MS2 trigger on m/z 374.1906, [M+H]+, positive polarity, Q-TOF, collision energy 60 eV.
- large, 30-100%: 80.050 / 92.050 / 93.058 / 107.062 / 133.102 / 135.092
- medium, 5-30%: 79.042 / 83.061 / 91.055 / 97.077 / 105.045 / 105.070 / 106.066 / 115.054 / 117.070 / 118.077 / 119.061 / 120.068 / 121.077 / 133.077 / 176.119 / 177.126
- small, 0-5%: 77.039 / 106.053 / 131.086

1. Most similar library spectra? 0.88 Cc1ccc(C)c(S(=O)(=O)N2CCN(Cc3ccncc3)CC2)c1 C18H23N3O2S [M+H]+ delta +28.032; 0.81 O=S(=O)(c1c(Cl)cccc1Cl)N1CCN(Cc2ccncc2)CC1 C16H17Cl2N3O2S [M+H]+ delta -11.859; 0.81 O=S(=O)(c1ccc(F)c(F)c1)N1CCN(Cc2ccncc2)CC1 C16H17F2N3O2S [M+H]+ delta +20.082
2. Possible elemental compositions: C20H27N3O2S (+2.5 ppm), C13H27F3N5O2P (-5.7 ppm), C13H28FN3O8 (-7.3 ppm), C11H26F2N7O3P (+8.2 ppm), C20H24FN3O3 (+8.5 ppm); 67 CHNOPSFCl formulas within 10 ppm
3. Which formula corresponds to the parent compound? C20H27N3O2S
4. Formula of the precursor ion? C20H28N3O2S+
5. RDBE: 9
6. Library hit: 1-[(pyridin-4-yl)methyl]-4-(2,3,5,6-tetramethylbenzenesulfonyl)piperazine
7. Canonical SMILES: Cc1cc(C)c(C)c(S(=O)(=O)N2CCN(Cc3ccncc3)CC2)c1C
